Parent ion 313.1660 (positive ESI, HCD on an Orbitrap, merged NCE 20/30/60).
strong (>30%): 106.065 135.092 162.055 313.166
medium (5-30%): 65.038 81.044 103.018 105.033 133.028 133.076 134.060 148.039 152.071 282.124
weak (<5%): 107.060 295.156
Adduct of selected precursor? [M+H]+. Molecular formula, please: C17H20N4O2. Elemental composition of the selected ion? C17H21N4O2+. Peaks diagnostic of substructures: 105.033 = benzoyl. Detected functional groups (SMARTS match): amide; benzene ring; piperidine; pyrazole. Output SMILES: CNC(=O)c1cccc(C(=O)N2CCCCC2c2ccn[nH]2)c1.
